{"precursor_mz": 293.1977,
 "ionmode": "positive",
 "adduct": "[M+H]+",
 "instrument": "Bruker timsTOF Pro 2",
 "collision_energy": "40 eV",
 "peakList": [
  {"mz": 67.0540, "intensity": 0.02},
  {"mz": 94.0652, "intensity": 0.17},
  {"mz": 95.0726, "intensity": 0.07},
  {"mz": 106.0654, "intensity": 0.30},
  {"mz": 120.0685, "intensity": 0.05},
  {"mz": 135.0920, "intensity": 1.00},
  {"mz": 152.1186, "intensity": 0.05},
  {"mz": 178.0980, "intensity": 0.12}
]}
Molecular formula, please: C15H24N4O2
Annotated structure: c1cc(CNC(=O)NC(COC)C2CC2)nc(N(C)C)c1
